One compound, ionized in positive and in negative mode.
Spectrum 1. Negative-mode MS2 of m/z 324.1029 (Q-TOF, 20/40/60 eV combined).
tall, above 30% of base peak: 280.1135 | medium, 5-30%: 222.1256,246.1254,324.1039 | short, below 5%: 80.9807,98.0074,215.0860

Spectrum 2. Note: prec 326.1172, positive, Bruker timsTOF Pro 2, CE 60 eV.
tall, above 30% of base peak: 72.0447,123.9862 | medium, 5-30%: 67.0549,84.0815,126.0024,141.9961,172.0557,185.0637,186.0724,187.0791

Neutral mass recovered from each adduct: 325.1102 from 324.1029 as [M-H]-; 325.1099 from 326.1172 as [M+H]+.
Question: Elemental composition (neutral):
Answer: C14H19N3O4S
Question: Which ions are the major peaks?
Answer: from the [M+H]+ precursor, 141.9961 C5H4NO2S+; 123.9862 C5H2NOS+; 84.0815 C5H10N+; 72.0447 C3H6NO+; 67.0549 C5H7+
Question: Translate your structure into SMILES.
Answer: CN(C)C(=O)N1CCC(C(=O)Nc2cc(C(=O)O)cs2)CC1
Question: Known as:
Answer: 5-[1-(dimethylcarbamoyl)piperidine-4-amido]thiophene-3-carboxylic acid
